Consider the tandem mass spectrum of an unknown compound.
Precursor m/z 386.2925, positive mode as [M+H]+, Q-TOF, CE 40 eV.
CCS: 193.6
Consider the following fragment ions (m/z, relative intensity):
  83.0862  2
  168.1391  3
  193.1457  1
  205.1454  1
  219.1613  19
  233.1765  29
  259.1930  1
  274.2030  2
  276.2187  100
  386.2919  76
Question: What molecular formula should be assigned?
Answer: C22H35N5O
Question: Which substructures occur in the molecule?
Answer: amide; aniline nitrogen; piperidine; pyrimidine
Question: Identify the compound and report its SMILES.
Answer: CC1CCCN(c2cc(N3CCCN(C(=O)CC4CCCC4)CC3)ncn2)C1
